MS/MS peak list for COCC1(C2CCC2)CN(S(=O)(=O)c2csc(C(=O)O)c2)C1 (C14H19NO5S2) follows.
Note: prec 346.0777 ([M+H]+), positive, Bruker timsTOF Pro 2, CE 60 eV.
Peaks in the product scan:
67.0548 (37), 76.9521 (49), 77.0387 (71), 79.0541 (35), 82.0656 (29), 82.9951 (100), 91.0550 (42), 93.0704 (28), 94.0652 (53), 95.0856 (39), 98.9903 (54), 122.0964 (26), 124.1121 (41), 126.9861 (72), 142.9803 (59), 154.9919 (42)
CCS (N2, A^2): 175.7
